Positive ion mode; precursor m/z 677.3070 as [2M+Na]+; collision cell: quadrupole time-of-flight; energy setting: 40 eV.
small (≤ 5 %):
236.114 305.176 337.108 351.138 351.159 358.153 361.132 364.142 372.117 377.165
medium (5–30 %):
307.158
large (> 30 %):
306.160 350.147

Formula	C18H21N3O3
Fragments	350.147 C18H21N3NaO3+
